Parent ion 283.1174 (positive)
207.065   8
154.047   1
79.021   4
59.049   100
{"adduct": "[M+H]+", "neutral_mass": "282.1103", "formula": "C14H18O6", "np_class": "Shikimates and Phenylpropanoids / Phenolic acids (C6-C1)", "name": "BIS(2-METHOXYETHYL) PHTHALATE", "smiles": "COCCOC(=O)c1ccccc1C(=O)OCCOC", "reported_from": "Lonicera japonica", "instrument": "Orbitrap ID-X, MSn scans merged into one pseudo-MS2", "collision_energy": "NCE 15/20/40/60 merged"}
